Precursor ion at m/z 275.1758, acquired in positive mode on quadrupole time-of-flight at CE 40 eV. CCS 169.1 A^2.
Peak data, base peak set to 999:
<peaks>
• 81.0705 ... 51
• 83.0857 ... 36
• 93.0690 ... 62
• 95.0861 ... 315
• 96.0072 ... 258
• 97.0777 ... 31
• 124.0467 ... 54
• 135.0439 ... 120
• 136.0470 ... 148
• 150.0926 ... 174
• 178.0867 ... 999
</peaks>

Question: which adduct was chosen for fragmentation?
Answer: [M+H-CH3OH]+
Question: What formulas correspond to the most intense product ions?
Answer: 178.0867 C10H12NO2+; 96.0072 C4H2NO2+; 95.0861 C7H11+
Question: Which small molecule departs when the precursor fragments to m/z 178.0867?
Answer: C6H11N
Question: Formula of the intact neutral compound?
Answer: C17H26N2O3
Question: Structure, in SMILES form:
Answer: C1CCC(c2nc(C(=O)N3CCC(C)(OC)CC3)co2)CC1
